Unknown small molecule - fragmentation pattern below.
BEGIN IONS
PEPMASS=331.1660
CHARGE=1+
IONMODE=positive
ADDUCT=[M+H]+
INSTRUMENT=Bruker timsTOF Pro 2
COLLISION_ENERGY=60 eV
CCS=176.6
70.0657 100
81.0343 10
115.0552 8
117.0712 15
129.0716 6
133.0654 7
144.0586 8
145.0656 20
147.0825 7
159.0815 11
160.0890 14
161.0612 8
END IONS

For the [M+H]+ case the neutral comes to 331.1660 - 1.0073 = 330.1587 Da.
Formula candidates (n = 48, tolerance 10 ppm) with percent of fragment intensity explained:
C11H22N8O2S +0.2 ppm, 100%
C18H22N2O4 +2.3 ppm, 100%
C16H19FN6O -5.2 ppm, 100%
C12H23N6O3P +5.4 ppm, 100%
Parsimony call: C18H22N2O4 (+2.3 ppm, RDBE 9) beats C11H22N8O2S, which covers the fragments equally but needs more heteroatom kinds.
Here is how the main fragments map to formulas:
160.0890 C11H12O+, loss of C7H11N2O3
159.0815 C11H11O+, loss of C7H12N2O3
145.0656 C10H9O+, loss of C8H14N2O3
117.0712 C9H9+, loss of C9H14N2O4
70.0657 C4H8N+, loss of C14H15NO4; pyrrolinium (proline/pyrrolidine immonium)
Solution: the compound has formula C18H22N2O4 and SMILES C1CCC(c2ccc(OC)c(OC)c2)N1C(=O)NCc1ccoc1.
